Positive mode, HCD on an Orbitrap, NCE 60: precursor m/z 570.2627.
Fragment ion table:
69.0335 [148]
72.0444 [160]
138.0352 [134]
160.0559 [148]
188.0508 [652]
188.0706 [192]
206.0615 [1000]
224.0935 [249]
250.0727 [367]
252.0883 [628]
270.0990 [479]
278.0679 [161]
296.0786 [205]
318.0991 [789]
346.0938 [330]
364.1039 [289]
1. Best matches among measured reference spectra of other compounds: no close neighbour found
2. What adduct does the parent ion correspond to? [M+H]+
3. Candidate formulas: C18H40FN5O14 (-0.3 ppm), C31H32FN7O3 (+0.6 ppm), C23H43Cl2FN7O2P (-4.0 ppm); 197 CHNOPSFCl formulas within 5 ppm
4. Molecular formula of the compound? C31H32FN7O3
5. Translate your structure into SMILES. CN(C)C(=O)c1cc2cnc(Nc3ccc(NC(=O)C4(C(=O)Nc5ccc(F)cc5)CC4)cc3)nc2n1C1CCCC1
6. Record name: CDK9-IN-8
